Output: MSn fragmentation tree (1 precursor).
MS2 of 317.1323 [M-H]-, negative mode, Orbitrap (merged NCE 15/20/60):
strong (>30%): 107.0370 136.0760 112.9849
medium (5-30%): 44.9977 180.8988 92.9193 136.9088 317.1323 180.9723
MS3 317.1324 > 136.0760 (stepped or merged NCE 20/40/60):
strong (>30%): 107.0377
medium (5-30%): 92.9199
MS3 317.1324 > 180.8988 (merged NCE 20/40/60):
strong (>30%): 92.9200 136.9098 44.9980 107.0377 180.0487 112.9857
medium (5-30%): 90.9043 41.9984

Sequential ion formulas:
C17H21N2O2S- -(C9H11NOS)-> C8H10NO-
{"formula": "C17H22N2O2S", "smiles": "CCOc1ccc(NC(=O)NCC(C)(C)c2ccsc2)cc1"}
